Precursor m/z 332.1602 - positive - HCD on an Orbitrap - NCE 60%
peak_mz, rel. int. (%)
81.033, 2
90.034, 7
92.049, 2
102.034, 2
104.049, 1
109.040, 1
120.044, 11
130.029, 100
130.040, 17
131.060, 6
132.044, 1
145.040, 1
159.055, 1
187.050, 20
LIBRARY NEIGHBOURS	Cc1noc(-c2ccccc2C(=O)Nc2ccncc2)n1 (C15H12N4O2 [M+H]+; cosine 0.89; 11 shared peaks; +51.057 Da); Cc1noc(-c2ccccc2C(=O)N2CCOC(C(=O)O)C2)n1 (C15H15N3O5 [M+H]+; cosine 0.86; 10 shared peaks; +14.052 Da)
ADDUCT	[M+H]+
FORMULA	C17H21N3O4
GROUPS	amide, alcohol, methoxy, benzene ring, piperidine
SMILES	COCC1(O)CCN(C(=O)c2ccccc2-c2nc(C)no2)CC1
